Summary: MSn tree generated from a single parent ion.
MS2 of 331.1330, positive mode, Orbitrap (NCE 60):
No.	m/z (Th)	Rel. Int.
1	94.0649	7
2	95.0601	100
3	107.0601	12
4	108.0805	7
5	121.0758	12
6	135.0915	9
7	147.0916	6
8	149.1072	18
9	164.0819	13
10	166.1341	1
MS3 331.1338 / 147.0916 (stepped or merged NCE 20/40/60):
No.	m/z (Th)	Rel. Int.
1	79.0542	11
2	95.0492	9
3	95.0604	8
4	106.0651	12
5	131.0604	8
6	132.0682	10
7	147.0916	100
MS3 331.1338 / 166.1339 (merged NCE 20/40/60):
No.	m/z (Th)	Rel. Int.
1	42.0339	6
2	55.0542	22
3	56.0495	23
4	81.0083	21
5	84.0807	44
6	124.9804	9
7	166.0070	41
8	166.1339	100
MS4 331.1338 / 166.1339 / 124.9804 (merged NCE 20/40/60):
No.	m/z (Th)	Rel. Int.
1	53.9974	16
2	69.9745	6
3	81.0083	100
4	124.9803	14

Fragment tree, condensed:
C15H19N6OS+, minus C6H8N4OS gives C9H11N2+
C15H19N6OS+, minus C6H3N3OS gives C9H16N3+
Adduct	[M+H]+
Formula	C15H18N6OS
Smiles	Cc1nsc(NC(=O)N2CCC(c3cnn(C)c3)CC2)c1C#N
